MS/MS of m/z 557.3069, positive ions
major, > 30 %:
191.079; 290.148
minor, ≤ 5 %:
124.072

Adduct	[2M+Na]+
Formula	C13H21N3O3
Fragments	290.148 C13H21N3NaO3+
Rdbe	5
Smiles	CCCN(CC(=O)O)C(=O)C(C)n1nc(C)cc1C
Instrument	Bruker timsTOF Pro 2
Collision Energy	20/40/60 eV combined
Ccs	224.4
